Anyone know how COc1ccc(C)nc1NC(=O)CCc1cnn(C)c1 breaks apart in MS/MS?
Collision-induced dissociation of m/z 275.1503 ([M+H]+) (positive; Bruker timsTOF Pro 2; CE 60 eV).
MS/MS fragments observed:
MAJOR [over 30%]: 95.0612 124.0640 | MODERATE [5 to 30%]: 92.0506 96.0688 123.0563 139.0872
